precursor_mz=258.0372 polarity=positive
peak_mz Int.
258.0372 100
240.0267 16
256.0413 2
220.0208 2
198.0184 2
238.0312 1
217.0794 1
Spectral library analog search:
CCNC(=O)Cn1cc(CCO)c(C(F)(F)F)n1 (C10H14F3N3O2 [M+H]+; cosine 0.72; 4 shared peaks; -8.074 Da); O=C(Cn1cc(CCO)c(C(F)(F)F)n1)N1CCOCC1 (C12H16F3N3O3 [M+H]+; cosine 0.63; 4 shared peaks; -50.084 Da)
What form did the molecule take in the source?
[M+H]+
Molecular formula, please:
C11H6F3NO3
Detected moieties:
carboxylic acid; benzene ring; pyridine; trifluoromethyl
What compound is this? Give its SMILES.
O=C(O)c1c[nH]c2c(C(F)(F)F)cccc2c1=O
Instrument:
Orbitrap ID-X
Which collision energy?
20% (normalized)
